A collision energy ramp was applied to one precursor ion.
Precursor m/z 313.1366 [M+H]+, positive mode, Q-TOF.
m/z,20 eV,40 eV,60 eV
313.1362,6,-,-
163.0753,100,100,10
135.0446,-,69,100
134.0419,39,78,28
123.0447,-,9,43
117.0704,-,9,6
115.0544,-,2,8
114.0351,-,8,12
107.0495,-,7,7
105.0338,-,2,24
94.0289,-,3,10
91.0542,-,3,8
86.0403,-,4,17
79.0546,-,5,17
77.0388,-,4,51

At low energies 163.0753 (C10H11O2+) dominates the spectrum; 135.0446 (C8H7O2+) does so at high energies.
FORMULA: C15H18F2N2O3
SMILES: O=C(NCc1ccc2c(c1)OCCCO2)N1CCC(F)(F)C1
